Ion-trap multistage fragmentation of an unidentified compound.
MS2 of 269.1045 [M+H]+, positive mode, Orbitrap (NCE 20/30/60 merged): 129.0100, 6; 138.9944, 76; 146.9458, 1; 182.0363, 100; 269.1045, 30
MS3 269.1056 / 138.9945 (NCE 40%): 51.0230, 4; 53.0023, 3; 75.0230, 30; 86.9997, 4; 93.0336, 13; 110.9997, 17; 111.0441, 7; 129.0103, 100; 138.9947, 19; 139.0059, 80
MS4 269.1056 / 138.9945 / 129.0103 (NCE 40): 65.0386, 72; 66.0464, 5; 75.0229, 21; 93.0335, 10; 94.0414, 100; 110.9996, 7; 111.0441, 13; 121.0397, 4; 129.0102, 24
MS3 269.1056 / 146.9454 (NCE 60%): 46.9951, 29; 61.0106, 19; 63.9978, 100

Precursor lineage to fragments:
C13H18ClN2O2+, minus C6H14N2O gives C7H4ClO+
FORMULA: C13H17ClN2O2
SMILES: O=C(NCCN1CCOCC1)c1ccc(Cl)cc1
NAME: moclobemide
